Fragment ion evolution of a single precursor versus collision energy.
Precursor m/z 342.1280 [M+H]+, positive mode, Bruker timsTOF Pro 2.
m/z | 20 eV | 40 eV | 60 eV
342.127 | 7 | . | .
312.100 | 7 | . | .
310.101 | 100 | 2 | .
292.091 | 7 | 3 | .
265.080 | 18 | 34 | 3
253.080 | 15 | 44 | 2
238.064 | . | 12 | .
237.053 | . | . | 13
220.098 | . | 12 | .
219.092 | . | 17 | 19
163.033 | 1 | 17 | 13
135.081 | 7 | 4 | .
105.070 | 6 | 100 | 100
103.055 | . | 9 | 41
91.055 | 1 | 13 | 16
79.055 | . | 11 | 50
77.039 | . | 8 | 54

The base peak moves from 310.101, C17H16N3OS+, at the lowest energy to 105.070, C8H9+, at the highest.
1. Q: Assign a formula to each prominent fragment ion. 310.101 C17H16N3OS+; 163.033 C8H7N2S+; 105.070 C8H9+; 103.055 C8H7+; 91.055 C7H7+; 79.055 C6H7+; 77.039 C6H5+
2. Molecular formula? C18H19N3O2S
3. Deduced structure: COCc1cccc(CNC(=O)Cn2ccc(-c3ccsc3)n2)c1
4. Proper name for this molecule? N-{[3-(methoxymethyl)phenyl]methyl}-2-[3-(thiophen-3-yl)-1H-pyrazol-1-yl]acetamide
